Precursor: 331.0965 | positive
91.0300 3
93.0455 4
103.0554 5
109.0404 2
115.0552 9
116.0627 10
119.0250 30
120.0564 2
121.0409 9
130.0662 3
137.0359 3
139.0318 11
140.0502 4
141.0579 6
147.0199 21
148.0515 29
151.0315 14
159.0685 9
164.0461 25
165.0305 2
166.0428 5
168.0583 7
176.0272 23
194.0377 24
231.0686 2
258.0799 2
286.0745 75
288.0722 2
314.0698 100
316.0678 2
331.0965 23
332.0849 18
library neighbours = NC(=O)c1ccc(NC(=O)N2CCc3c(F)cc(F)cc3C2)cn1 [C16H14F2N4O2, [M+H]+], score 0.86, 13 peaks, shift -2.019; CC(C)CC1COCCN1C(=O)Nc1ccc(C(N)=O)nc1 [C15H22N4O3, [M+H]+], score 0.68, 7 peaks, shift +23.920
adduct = [M+H]+
formula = C16H15ClN4O2
neutral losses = H3N (ammonia) to 314.0698; CH3NO (formamide (or NH3 + CO)) to 286.0745
groups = amide; urea; benzene ring; pyridine; aryl chloride
smiles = n1cc(NC(=O)N2CCc3cc(Cl)ccc3C2)ccc1C(N)=O
instrument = Bruker timsTOF Pro 2
collision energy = 20/40/60 eV combined
ccs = 185.4
